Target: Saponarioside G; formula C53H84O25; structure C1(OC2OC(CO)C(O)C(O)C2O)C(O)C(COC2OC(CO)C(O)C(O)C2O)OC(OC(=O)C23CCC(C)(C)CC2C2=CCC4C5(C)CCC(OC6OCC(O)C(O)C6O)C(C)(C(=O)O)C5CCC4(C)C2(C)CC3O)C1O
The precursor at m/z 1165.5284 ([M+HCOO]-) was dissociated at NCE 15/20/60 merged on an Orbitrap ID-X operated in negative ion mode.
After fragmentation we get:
strong (>30%): 633.3627 305.0860 89.0241 71.0135 59.0135
medium (5-30%): 125.0242 113.0243 101.0241 85.0292
